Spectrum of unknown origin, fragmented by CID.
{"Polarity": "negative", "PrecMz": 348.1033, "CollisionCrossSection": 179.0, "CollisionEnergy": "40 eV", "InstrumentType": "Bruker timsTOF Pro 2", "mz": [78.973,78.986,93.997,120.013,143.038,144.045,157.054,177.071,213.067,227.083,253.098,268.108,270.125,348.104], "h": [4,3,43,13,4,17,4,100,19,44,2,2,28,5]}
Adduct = [M-H]-
Formula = C16H19N3O4S
Smiles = CC1CN(C(=O)c2c[nH]c3ccccc3c2=O)CCN1S(C)(=O)=O
